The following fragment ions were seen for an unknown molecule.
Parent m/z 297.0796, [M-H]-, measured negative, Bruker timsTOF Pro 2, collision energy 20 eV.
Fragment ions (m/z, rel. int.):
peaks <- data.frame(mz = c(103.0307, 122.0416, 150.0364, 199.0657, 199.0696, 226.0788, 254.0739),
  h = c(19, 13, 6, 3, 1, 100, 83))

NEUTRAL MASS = 298.0866
PRECURSOR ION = C15H10FN4O2-
FRAGMENTS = 254.0739 C14H9FN3O-; 226.0788 C13H9FN3-; 150.0364 C8H5FNO-; 122.0416 C7H5FN-; 103.0307 C6H3N2-
FORMULA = C15H11FN4O2
GROUPS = amide; nitrile; benzene ring; pyridine; aryl fluoride
SMILES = N#Cc1ccc(C(=O)NC(C(N)=O)c2ccc(F)cc2)nc1
